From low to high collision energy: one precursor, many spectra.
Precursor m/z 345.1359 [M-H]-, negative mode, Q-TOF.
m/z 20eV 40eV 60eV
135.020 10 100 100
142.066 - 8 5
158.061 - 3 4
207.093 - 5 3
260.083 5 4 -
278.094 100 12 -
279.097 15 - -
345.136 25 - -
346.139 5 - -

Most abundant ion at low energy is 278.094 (C16H12N3O2-); at high energy it is 135.020 (C6H3N2O2-).
FRAGMENTS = 278.094 C16H12N3O2-, 135.020 C6H3N2O2-
FORMULA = C20H18N4O2
SMILES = Cc1cc(C(=O)Nc2ncccc2OCCCC#N)c2ccccc2n1
NAME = N-[3-(3-cyanopropoxy)pyridin-2-yl]-2-methylquinoline-4-carboxamide
